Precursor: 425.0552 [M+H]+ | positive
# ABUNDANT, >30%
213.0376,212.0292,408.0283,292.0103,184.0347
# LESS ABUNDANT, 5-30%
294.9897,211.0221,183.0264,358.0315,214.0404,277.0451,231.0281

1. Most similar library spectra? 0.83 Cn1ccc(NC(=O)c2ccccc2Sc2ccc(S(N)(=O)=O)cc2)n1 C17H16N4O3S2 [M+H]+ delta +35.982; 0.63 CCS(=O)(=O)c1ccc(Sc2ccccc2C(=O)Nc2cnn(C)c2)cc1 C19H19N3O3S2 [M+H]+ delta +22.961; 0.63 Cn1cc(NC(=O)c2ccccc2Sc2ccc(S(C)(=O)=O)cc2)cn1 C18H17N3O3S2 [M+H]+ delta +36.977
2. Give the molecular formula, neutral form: C17H14F2N4O3S2
3. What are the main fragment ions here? 408.0283 C17H12F2N3O3S2+, 292.0103 C13H10NO3S2+, 183.0264 C12H7S+
4. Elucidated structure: NS(=O)(=O)c1ccc(Sc2ccccc2C(=O)Nc2cnn(C(F)F)c2)cc1
5. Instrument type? Bruker timsTOF Pro 2
6. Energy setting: 20/40/60 eV combined
7. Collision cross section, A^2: 190.9
